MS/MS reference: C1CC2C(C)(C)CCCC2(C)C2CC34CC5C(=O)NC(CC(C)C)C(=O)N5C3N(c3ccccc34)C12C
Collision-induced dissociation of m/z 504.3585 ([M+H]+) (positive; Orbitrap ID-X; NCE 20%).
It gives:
mz, Intensity, Ion
504.358, 100, C32H46N3O2+
300.171, 52, C17H22N3O2+
312.171, 22, C18H22N3O2+
334.253, 21, C24H32N+
205.195, 10, C15H25+
191.178, 6, 
130.065, 6, C9H8N+
380.234, 5, C23H30N3O2+
